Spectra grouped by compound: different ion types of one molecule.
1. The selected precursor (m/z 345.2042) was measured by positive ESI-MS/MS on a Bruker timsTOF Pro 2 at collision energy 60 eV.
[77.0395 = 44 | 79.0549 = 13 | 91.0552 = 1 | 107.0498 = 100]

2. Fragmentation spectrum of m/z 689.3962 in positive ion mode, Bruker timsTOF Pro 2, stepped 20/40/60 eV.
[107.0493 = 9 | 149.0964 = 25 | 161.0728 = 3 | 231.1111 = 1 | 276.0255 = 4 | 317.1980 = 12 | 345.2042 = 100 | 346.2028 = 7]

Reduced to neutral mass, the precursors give 344.1969 from 345.2042 as [M+H]+, 344.1945 from 689.3962 as [2M+H]+.
- What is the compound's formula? C17H24N6O2
- Key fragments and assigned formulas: from the [M+H]+ precursor, 107.0498 C7H7O+, 79.0549 C6H7+, 77.0395 C6H5+
- What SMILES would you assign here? CC(C)Oc1cccc(CN2CCN(C(=O)Cn3cnnn3)CC2)c1
